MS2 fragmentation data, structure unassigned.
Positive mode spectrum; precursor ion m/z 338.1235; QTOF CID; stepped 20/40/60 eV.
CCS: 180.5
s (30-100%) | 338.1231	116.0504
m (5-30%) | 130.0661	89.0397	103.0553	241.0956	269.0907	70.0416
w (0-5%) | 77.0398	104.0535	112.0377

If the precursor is [M+H]+, then M = 338.1235 - 1.0073 = 337.1162 Da.
How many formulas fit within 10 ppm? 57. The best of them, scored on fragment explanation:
C14H21F2NO4S +0.9 ppm, 100%
C17H23NO2S2 -2.4 ppm, 100%
C15H14F3N5O +3.5 ppm, 99%
C13H19N7S2 +5.6 ppm, 100%
Product-ion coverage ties C15H14F3N5O with C13H19N7S2; formula assigned as C15H14F3N5O (+3.5 ppm, RDBE 10).
Interpretation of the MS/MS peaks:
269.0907 C13H12F3N2O+, loss of C2H3N3
241.0956 C12H12F3N2+, loss of C3H3N3O
70.0416 C2H4N3+, loss of C13H11F3N2O
Rough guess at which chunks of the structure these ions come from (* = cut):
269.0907 *C(C)C(=O)N(Cc1ccc(C#N)cc1)CC(F)(F)F
70.0416 *n1cncn1
In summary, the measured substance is CC(C(=O)N(Cc1ccc(C#N)cc1)CC(F)(F)F)n1cncn1, of composition C15H14F3N5O.
